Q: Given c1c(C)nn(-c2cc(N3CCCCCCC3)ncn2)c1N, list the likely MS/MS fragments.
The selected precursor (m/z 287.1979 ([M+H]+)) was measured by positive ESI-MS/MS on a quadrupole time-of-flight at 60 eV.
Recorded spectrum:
pico 95.0607 intens. 100; pico 123.0680 intens. 97; pico 98.0717 intens. 85 (C4H8N3+); pico 147.0688 intens. 71;
pico 149.0816 intens. 67; pico 81.0454 intens. 66 (C4H5N2+); pico 135.0679 intens. 60
